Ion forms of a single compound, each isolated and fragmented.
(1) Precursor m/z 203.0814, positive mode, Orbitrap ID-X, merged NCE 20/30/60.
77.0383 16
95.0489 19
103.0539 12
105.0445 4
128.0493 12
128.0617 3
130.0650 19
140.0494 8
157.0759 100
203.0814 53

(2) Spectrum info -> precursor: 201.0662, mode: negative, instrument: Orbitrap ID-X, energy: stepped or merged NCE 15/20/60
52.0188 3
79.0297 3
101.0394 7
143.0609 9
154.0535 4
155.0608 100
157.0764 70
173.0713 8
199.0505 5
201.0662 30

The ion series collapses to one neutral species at 202.0741 from 203.0814 as [M+H]+, 202.0735 from 201.0662 as [M-H]-.
Q: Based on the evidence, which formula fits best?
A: C11H10N2O2
Q: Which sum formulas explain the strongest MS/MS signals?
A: from the [M+H]+ precursor, 157.0759 C10H9N2+; 140.0494 C10H6N+; 128.0493 C9H6N+; 77.0383 C6H5+
Q: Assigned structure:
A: O=C(O)Cn1ccc(-c2ccccc2)n1
